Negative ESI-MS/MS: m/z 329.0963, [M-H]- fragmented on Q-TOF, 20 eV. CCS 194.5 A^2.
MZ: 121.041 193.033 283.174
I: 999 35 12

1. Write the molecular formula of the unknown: C17H18N2O3S
2. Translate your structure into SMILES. COC(=O)CC(NC(=O)c1cccnc1)c1ccc(SC)cc1
